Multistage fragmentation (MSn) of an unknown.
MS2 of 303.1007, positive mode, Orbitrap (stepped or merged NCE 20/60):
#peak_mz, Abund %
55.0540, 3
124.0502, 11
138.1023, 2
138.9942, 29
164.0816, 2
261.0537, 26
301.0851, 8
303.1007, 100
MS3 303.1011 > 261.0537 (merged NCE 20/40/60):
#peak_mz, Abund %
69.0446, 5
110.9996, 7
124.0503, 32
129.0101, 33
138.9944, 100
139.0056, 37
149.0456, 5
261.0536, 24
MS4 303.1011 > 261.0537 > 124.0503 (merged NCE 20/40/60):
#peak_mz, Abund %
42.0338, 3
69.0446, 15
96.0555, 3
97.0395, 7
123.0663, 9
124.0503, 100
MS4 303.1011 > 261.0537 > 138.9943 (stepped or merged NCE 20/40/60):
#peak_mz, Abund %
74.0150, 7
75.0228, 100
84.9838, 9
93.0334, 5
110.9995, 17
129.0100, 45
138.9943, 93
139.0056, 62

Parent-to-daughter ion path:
C15H16ClN4O+ -(C3H6)-> C12H10ClN4O+ -(C7H4ClN)-> C5H6N3O+
C15H16ClN4O+ -(C3H6)-> C12H10ClN4O+ -(C5H6N4)-> C7H4ClO+
Adduct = [M+H]+
Formula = C15H15ClN4O
Smiles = O=C(Nc1cnc(N2CCCC2)nc1)c1cccc(Cl)c1
Name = 3-CHLORO-N-[2-(PYRROLIDIN-1-YL)PYRIMIDIN-5-YL]BENZAMIDE
